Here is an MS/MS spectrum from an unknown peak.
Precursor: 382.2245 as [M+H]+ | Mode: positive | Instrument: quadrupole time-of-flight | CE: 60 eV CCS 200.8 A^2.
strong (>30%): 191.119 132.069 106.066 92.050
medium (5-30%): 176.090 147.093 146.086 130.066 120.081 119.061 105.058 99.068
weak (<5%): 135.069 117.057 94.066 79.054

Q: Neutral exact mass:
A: 381.2165
Q: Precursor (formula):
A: C21H28N5O2+
Q: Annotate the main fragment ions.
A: 191.119 C11H15N2O+; 147.093 C9H11N2+; 146.086 C9H10N2+; 132.069 C8H8N2+; 130.066 C9H8N+; 119.061 C7H7N2+; 105.058 C7H7N+; 92.050 C6H6N+
Q: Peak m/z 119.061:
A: C7H7N2+
Q: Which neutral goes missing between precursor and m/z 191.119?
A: C10H13N3O
Q: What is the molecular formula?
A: C21H27N5O2
Q: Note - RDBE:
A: 11
Q: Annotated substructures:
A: aniline nitrogen; urea; pyridine; morpholine
Q: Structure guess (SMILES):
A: CC1CN(c2ccc(CNC(=O)N(Cc3ccccn3)C3CC3)cn2)CCO1
